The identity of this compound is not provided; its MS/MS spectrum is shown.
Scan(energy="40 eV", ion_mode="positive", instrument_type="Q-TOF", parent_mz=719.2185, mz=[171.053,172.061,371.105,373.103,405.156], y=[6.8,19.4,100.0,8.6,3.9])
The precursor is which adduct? [2M+Na]+
Neutral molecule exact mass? 348.1144
Which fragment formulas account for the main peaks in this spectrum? 171.053 C8H8N2NaO+
Formula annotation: C17H20N2O4S
How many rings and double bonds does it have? 9
Proposed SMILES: COc1cc(C)c(S(=O)(=O)N(C)c2ccccc2C(N)=O)c(C)c1
